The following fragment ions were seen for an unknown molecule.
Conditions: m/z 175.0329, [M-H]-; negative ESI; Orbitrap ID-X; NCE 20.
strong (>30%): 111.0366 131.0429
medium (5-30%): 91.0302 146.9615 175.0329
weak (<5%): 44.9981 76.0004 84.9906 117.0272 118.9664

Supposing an [M-H]- ion, M works out to 175.0329 + 1.0073 = 176.0402 Da.
Considering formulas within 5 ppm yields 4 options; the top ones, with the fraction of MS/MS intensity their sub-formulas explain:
C7H10FO2P -0.4 ppm, 82%
C8H10ClFO -1.4 ppm, 0%
C6H6F2N2O2 +2.5 ppm, 87%
C9H8N2S -3.7 ppm, 4%
Second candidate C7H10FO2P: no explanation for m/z 91.0302. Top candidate C6H6F2N2O2: C5H3N2-.
The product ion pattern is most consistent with C6H6F2N2O2 (mass error +2.5 ppm, RDBE 4).
Reading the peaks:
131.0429 C5H5F2N2-, loss of carbon dioxide (CO2)
117.0272 C4H3F2N2-, loss of C2H2O2
111.0366 C5H4FN2-, loss of CHFO2
91.0302 C5H3N2-, loss of CH2F2O2
44.9981 CHO2-, loss of C5H4F2N2
Assign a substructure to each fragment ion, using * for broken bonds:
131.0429 *Cn1ccc(C(F)F)n1
117.0272 *n1ccc(C(F)F)n1
Structure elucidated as O=C(O)Cn1ccc(C(F)F)n1; its formula is C6H6F2N2O2.
